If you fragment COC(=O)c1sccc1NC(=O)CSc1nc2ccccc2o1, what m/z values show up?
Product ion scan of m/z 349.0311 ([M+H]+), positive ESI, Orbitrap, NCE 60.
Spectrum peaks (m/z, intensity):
m/z,Int.,annotation
51.023,24,
53.038,84,
77.038,180,C6H5+
95.049,724,
104.049,153,
105.044,354,
110.006,23,C5H4NS+
120.044,192,C7H6NO+
126.000,71,C5H4NOS+
132.044,140,
136.021,86,C7H6NS+
138.000,137,C6H4NOS+
151.980,108,C6H2NO2S+
153.995,49,C6H4NO2S+
156.011,42,C6H6NO2S+
164.016,1000,C8H6NOS+
169.973,112,C6H4NOS2+
192.011,79,C9H6NO2S+
197.967,54,C7H4NO2S2+
